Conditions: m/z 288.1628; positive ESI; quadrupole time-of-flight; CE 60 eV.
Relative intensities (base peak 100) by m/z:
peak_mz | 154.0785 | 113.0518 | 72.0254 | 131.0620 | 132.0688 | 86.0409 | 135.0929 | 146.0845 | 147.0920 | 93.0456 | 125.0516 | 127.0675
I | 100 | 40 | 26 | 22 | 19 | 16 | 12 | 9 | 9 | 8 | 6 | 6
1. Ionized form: [M+H]+
2. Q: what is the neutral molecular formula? C15H18FN5
3. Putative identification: 4-[3-(4,6-dimethylpyrimidin-2-yl)azetidin-1-yl]-5-fluoro-2,6-dimethylpyrimidine
4. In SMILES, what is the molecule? Cc1cc(C)nc(C2CN(c3nc(C)nc(C)c3F)C2)n1
